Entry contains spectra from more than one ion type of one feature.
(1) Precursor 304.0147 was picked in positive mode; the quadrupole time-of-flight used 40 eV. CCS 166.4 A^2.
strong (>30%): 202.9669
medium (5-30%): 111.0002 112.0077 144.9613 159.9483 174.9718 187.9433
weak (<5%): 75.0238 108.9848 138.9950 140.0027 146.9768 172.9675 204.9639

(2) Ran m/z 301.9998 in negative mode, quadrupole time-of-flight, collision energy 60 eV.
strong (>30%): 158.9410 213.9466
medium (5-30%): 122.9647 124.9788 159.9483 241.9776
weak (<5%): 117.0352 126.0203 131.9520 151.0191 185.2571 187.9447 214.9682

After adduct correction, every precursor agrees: 303.0074 from 304.0147 as [M+H]+, 303.0071 from 301.9998 as [M-H]-.
formula: C12H11Cl2NO4
fragments: from the [M+H]+ precursor, 202.9669 C8H5Cl2O2+, 159.9483 C6H2Cl2O+, 144.9613 C6H3Cl2+, 112.0077 C6H5Cl+, 111.0002 C6H4Cl+
smiles: COc1c(Cl)cc(C(=O)NC2(C(=O)O)CC2)cc1Cl
